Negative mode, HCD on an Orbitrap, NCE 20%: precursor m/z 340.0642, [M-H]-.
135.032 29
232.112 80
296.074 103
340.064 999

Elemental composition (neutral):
C18H15NO4S
Identify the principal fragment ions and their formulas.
296.074 C17H14NO2S-
Identify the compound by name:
2-{[(4-methyl-1-naphthyl)sulfonyl]amino}benzoic acid
2D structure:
Cc1ccc(S(=O)(=O)Nc2ccccc2C(=O)O)c2ccccc12
